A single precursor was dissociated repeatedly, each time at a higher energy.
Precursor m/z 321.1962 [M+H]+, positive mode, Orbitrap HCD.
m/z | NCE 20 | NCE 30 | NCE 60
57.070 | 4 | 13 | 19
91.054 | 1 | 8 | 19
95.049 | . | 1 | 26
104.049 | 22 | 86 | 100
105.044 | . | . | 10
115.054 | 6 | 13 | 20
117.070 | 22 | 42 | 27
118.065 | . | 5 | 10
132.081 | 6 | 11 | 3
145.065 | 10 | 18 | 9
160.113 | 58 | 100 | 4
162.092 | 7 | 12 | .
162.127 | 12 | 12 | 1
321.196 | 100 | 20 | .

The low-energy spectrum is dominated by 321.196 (C21H25N2O+), the high-energy spectrum by 104.049 (C7H6N+).
Q: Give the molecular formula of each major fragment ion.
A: 162.127 C11H16N+; 162.092 C10H12NO+; 160.113 C11H14N+; 145.065 C10H9O+; 132.081 C9H10N+; 117.070 C9H9+; 115.054 C9H7+; 104.049 C7H6N+
Q: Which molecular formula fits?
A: C21H24N2O
Q: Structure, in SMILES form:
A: CC(C)CC(=NNC(=O)C1CC1c1ccccc1)c1ccccc1
